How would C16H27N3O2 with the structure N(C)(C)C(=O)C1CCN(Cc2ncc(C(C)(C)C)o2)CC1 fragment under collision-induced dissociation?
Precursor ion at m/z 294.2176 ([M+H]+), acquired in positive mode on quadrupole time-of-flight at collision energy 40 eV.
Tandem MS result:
**30-100%** 169.134 96.081
**5-30%** 140.107 126.092 138.092 124.076
**0-5%** 72.045 94.066
